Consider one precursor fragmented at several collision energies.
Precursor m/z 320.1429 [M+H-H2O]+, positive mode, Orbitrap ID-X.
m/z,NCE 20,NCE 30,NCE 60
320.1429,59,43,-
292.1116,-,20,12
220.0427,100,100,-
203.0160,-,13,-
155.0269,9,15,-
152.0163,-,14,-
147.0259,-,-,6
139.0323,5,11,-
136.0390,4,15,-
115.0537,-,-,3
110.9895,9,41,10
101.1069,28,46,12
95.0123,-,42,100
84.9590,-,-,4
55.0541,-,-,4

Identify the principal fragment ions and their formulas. 292.1116 C14H18N3O2S+, 220.0427 C11H10NO2S+, 155.0269 C6H7N2OS+, 152.0163 C7H6NOS+, 139.0323 C6H7N2S+, 110.9895 C5H3OS+, 101.1069 C5H13N2+. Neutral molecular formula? C16H23N3O3S. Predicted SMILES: CCN1CCN(S(=O)(=O)c2ccc(N3CCCC3=O)cc2)CC1.
